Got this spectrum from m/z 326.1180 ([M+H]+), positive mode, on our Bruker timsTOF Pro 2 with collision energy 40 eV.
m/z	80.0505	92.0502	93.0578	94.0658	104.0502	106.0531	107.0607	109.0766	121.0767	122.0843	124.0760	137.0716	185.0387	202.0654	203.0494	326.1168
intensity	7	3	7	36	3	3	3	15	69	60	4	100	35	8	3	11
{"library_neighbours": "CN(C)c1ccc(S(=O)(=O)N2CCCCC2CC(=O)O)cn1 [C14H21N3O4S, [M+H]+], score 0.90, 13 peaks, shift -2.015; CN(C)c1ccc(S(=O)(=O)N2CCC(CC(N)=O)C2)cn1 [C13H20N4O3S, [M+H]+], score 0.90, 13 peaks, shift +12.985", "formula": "C14H19N3O4S", "smiles": "CN(C)c1ccc(S(=O)(=O)N2C3CCC2C(C(=O)O)C3)cn1"}
